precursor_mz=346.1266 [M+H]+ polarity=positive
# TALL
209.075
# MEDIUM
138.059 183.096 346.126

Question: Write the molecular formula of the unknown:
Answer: C14H23N3O3S2
Question: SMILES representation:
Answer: O=C(NCCS(=O)(=O)CC)Nc1ncc(C2CCCCC2)s1
Question: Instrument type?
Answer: Bruker timsTOF Pro 2
Question: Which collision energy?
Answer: 20 eV
Question: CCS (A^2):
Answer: 183.5
